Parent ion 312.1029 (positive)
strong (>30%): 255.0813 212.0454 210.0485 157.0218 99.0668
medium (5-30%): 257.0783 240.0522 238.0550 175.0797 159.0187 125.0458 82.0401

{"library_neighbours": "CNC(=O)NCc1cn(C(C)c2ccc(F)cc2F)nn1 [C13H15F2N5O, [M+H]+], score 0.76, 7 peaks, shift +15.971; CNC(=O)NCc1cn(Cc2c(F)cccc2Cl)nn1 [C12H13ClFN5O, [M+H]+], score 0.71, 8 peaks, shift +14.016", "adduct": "[M+H]+", "neutral_mass": "311.0949", "candidate_formulas": "C13H15ClFN5O (+2.3 ppm), C13H17F4NOS (-3.5 ppm), C12H20Cl2FN3O (-3.6 ppm), C8H15F2N7O2S (-6.4 ppm), C8H18ClN7O2S (+8.0 ppm); 47 CHNOPSFCl formulas within 10 ppm", "formula": "C13H15ClFN5O", "fragments": "255.0813 C11H13ClFN4+; 238.0550 C11H10ClFN3+; 157.0218 C8H7ClF+; 125.0458 C4H5N4O+; 99.0668 C3H7N4+; 82.0401 C3H4N3+", "groups": "urea, benzene ring, aryl fluoride, aryl chloride", "smiles": "CNC(=O)NCc1cn(C(C)c2cccc(Cl)c2F)nn1", "instrument": "Bruker timsTOF Pro 2", "collision_energy": "20 eV", "ccs": "171.0"}
